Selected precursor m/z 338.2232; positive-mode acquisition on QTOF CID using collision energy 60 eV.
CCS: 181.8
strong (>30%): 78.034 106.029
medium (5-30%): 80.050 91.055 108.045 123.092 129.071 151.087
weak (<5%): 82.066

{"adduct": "[M+H]+", "formula": "C21H27N3O", "groups": "amide, tertiary amine, benzene ring", "name": "N,N-dimethyl-5-({6-phenyl-7-azabicyclo[4.2.0]octan-7-yl}methyl)-1H-pyrrole-2-carboxamide", "smiles": "CN(C)C(=O)c1ccc(CN2CC3CCCCC32c2ccccc2)[nH]1"}
